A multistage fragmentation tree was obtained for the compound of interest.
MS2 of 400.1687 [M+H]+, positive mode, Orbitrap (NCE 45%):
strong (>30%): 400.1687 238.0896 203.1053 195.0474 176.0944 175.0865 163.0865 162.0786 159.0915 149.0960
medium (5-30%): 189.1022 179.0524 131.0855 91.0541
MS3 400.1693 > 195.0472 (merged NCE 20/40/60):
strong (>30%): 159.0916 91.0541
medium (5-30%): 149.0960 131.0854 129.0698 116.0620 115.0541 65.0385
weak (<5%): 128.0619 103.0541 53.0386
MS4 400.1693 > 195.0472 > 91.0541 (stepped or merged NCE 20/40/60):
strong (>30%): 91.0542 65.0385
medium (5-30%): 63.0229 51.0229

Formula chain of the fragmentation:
C21H26N3O3S+ -(C11H15N3O)-> C10H11O2S+ -(C3H4O2S)-> C7H7+
Formula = C21H25N3O3S
Smiles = Cc1nn(CCNS(=O)(=O)c2ccc3c(c2)CCCC3)c(C)c1-c1ccco1
